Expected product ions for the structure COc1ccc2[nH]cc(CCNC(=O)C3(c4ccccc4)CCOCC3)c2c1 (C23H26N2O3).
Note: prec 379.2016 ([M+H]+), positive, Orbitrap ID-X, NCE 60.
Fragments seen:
#1 174.0909   82% [C11H12NO+]
#2 159.0673   40% [C10H9NO+]
#3 143.0851   35% [C11H11+]
#4 131.0851   78% [C10H11+]
#5 117.0694   45% [C9H9+]
#6 105.0694   50% [C8H9+]
#7 103.0537   18% [C8H7+]
#8 91.0538   100% [C7H7+]
